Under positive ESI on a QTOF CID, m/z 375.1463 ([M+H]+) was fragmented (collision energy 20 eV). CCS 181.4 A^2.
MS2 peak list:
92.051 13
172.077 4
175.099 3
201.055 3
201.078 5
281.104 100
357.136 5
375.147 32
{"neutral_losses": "H2O (water) to 357.136", "formula": "C21H18N4O3", "smiles": "c1cncc(Cn2ccc(NC(=O)c3occc3COc3ccccc3)n2)c1"}
